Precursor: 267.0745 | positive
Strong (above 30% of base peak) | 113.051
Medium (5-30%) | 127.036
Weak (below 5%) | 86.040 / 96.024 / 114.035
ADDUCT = [M+H]+
FORMULA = C13H9F3N2O
SMILES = O=C(Cc1ccc(F)c(F)c1)Nc1ccncc1F
INSTRUMENT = Bruker timsTOF Pro 2
COLLISION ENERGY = 40 eV
CCS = 157.2
